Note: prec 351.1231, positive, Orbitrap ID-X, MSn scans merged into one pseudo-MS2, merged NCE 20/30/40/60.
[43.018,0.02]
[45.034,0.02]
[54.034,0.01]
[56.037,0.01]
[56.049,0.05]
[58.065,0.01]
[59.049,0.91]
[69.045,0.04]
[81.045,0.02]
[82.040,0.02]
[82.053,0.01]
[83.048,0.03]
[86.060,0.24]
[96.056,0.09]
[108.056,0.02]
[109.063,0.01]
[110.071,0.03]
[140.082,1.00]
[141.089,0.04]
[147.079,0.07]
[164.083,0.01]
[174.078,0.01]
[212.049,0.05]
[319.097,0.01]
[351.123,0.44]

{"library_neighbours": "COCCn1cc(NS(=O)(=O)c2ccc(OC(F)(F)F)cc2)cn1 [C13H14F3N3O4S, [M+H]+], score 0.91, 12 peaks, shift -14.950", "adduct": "[M+H]+", "candidate_formulas": "C10H23FN2O8S (-0.3 ppm), C14H18N6O3S (-0.8 ppm), C11H16F2N6O5 (+2.3 ppm), C9H18F4N6O2S (+2.9 ppm), C12H25Cl2FN2O4 (-4.9 ppm); 48 CHNOPSFCl formulas within 5 ppm", "formula": "C14H18N6O3S", "smiles": "n1(C)nc(C)c2cc(S(=O)(=O)Nc3cnn(CCOC)c3)cnc21"}
